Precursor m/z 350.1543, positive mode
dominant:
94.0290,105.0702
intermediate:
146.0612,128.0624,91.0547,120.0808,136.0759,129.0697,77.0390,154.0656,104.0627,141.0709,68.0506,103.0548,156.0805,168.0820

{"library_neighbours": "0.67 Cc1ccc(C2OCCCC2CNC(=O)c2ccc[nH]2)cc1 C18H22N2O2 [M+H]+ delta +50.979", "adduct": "[M+H]+", "neutral_mass": "349.1460", "formula": "C17H23N3O3S", "fragments": "146.0612 C9H8NO+; 136.0759 C8H10NO+; 120.0808 C8H10N+; 105.0702 C8H9+; 104.0627 C8H8+; 94.0290 C5H4NO+; 91.0547 C7H7+; 77.0390 C6H5+", "smiles": "CNS(=O)(=O)Cc1cccc(CNC(=O)c2cccn2C(C)C)c1", "instrument": "Bruker timsTOF Pro 2", "collision_energy": "60 eV", "ccs": "175.0"}
